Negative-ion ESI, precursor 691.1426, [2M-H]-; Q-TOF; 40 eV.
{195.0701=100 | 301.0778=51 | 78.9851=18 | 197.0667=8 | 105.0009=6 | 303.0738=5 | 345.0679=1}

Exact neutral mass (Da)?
346.0754
Which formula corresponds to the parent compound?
C14H19ClN2O4S
Which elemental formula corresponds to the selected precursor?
C28H37Cl2N4O8S2-
Annotate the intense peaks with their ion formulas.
301.0778 C13H18ClN2O2S-, 105.0009 C3H5O2S-, 78.9851 CH3O2S-
Report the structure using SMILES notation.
O=C(O)CS(=O)(=O)CCN1CCN(c2ccc(Cl)cc2)CC1
Which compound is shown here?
2-{2-[4-(4-chlorophenyl)piperazin-1-yl]ethanesulfonyl}acetic acid
